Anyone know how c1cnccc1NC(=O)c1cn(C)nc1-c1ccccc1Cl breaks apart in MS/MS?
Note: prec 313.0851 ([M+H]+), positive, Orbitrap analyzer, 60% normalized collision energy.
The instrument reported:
# abundant
219.0323 [C11H8ClN2O+]
# less abundant
42.0339	96.0444	128.0621	150.0106	156.0683 [C10H8N2+]	178.0056	184.0634
